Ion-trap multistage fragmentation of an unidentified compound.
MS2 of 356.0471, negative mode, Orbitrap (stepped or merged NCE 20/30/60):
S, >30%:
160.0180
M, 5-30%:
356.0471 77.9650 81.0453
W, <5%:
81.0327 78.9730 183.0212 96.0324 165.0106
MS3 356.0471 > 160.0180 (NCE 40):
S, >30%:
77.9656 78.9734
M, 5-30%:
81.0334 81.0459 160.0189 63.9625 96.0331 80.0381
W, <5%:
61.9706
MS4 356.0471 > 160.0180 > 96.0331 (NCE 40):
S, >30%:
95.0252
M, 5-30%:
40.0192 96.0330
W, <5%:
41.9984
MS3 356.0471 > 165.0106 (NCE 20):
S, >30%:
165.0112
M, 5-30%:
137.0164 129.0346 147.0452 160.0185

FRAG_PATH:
C14H15ClN3O4S- -(C10H9ClO2)-> C4H6N3O2S-
C14H15ClN3O4S- -(C5H9N3O3S)-> C9H6ClO-
Which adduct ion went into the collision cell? [M-H]-
Write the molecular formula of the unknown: C14H16ClN3O4S
Any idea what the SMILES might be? Cn1cnc(S(=O)(=O)NCC(Cc2ccccc2Cl)C(=O)O)c1
